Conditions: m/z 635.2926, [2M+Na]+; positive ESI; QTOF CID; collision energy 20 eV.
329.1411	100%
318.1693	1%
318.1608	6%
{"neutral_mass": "306.1514", "formula": "C15H22N4OS", "precursor_ion": "C30H44N8NaO2S2+", "fragments": "329.1411 C15H22N4NaOS+"}
